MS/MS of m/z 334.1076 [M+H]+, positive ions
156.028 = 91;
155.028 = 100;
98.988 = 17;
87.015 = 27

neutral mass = 333.0993
formula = C15H16ClN5O2
fragments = 155.028 C8H8ClO+
groups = methoxy; nitrile; urea; benzene ring; pyrazole; aryl chloride
smiles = N(C(=O)NCc1c(Cl)cccc1OC)c1ccn(CCC#N)n1
instrument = Bruker timsTOF Pro 2
collision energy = 20/40 eV combined
ccs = 250.6
